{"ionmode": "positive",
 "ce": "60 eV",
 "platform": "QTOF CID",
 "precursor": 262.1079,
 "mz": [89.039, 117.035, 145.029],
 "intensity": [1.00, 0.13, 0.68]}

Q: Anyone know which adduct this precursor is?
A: [M+H]+
Q: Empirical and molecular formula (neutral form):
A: C14H15NO4
Q: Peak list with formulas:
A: 145.029 C9H5O2+, 117.035 C8H5O+, 89.039 C7H5+
Q: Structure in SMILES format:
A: O=C(c1coc2ccccc12)N1CC(O)CC1CO
